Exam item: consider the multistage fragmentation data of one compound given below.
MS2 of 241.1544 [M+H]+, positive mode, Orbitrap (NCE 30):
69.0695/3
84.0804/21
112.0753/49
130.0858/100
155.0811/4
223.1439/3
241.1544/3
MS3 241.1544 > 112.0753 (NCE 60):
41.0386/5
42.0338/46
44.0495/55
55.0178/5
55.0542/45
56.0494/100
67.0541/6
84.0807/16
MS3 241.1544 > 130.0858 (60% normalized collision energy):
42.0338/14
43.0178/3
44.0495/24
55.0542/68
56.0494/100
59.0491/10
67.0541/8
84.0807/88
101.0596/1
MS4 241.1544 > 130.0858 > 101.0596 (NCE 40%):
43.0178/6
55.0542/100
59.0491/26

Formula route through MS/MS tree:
C12H21N2O3+ -(C6H11NO2)-> C6H10NO+
C12H21N2O3+ -(C6H9NO)-> C6H12NO2+ -(CH3N)-> C5H9O2+
Question: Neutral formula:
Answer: C12H20N2O3
Question: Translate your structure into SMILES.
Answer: O=C(O)C1CCCN(C(=O)NC2CCCC2)C1
